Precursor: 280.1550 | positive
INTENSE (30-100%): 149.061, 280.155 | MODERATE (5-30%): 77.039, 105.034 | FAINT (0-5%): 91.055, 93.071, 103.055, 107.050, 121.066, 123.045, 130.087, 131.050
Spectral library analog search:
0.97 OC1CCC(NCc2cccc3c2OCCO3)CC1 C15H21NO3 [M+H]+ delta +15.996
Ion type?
[M+H]+
Mass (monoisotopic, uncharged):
279.1471
Formulas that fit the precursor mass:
C8H21N7O2S (-0.1 ppm), C12H22FNO5 (-1.7 ppm), C15H21NO4 (+2.4 ppm), C16H22FNS (+7.3 ppm); 14 CHNOPSFCl formulas within 10 ppm
Determine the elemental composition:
C15H21NO4
Peak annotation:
149.061 C9H9O2+; 105.034 C7H5O+; 103.055 C8H7+; 91.055 C7H7+; 77.039 C6H5+
Total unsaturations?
6
Q: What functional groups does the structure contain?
alcohol; methoxy; tertiary amine; benzene ring; pyrrolidine
What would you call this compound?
[(2S,4S)-1-[(2,3-dihydro-1,4-benzodioxin-5-yl)methyl]-4-methoxypyrrolidin-2-yl]methanol
Output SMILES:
COC1CC(CO)N(Cc2cccc3c2OCCO3)C1
MS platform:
Bruker timsTOF Pro 2
Collision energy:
20/40/60 eV combined
CCS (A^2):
159.0
